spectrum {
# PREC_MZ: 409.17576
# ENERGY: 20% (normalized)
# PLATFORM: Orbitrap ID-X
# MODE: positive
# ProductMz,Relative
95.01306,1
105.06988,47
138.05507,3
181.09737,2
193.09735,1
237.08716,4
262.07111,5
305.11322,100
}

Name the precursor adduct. [M+H]+. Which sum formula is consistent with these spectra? C23H24N2O5. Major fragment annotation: 305.11322 C15H17N2O5+, 237.08716 C11H13N2O4+, 105.06988 C8H9+. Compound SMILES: CC(Oc1coc(CN2CCN(C(=O)c3ccco3)CC2)cc1=O)c1ccccc1.
